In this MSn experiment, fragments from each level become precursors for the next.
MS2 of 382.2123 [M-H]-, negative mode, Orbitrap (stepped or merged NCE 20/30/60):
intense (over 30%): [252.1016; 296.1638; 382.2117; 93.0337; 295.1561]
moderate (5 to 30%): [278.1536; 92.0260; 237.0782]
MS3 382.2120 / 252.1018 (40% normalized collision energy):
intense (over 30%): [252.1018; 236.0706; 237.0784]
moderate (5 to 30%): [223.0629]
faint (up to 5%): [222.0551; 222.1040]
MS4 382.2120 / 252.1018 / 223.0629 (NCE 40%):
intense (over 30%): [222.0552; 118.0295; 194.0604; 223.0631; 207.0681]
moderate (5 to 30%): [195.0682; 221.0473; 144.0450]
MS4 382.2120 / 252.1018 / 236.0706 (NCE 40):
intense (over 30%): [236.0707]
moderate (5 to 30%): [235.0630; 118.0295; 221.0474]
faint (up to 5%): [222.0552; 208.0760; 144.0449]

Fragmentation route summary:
C22H28N3O3-, minus C6H14N2O gives C16H14NO2-, minus C2H5 gives C14H9NO2-
C22H28N3O3-, minus C6H14N2O gives C16H14NO2-, minus CH4 gives C15H10NO2-
- Formula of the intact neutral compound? C22H29N3O3
- Assigned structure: CC(Oc1ccc(C(=O)Nc2c(C(C)C)cccc2C(C)C)cc1)C(=O)NN
